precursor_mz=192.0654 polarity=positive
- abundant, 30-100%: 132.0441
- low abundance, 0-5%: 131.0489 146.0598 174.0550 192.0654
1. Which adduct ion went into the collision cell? [M+H]+
2. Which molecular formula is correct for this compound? C10H9NO3
3. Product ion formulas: 132.0441 C8H6NO+
4. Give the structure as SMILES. O=C(O)CC1NC(=O)c2ccccc21
5. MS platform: Orbitrap ID-X
6. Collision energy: NCE 30%
